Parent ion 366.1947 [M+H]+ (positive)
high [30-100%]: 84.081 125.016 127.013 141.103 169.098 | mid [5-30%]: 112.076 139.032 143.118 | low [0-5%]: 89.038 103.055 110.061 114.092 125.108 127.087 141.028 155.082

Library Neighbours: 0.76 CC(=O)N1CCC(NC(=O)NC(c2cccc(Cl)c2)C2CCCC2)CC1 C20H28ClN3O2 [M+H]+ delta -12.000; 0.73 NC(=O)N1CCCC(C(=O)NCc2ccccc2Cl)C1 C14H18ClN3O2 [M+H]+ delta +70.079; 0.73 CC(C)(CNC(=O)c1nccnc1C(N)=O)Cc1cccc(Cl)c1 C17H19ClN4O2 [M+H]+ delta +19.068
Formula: C19H28ClN3O2
Diagnostic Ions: 125.016 = chlorobenzyl; 84.081 = tetrahydropyridinium (piperidine type)
Smiles: CNC(=O)C1CCCN(C(=O)NC(CC(C)C)c2ccc(Cl)cc2)C1
Instrument: Bruker timsTOF Pro 2
Collision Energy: 40 eV
Ccs: 190.2
